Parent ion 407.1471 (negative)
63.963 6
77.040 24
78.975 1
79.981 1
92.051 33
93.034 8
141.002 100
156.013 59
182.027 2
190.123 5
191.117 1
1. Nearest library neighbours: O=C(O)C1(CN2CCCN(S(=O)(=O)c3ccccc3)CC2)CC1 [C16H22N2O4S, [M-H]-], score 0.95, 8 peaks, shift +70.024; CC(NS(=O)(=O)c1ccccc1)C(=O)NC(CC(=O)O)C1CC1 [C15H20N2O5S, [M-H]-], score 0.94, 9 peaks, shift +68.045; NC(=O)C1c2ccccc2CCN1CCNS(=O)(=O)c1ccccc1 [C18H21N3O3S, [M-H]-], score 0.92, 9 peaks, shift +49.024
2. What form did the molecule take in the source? [M-H]-
3. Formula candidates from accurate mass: C20H28N2O3S2 (+0.6 ppm), C11H28N4O10S (+4.3 ppm), C14H22F2N6O6 (-6.2 ppm); 164 CHNOPSFCl formulas within 10 ppm
4. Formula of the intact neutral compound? C20H28N2O3S2
5. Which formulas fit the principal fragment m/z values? 190.123 C12H16NO-; 156.013 C6H6NO2S-; 141.002 C6H5O2S-; 77.040 C6H5-; 63.963 O2S-
6. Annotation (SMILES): N(CC1CC2CC1C1CC21)C(=O)C(CCSC)NS(=O)(=O)c1ccccc1
7. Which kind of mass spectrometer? Bruker timsTOF Pro 2
8. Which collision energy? 60 eV
9. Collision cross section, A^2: 200.5
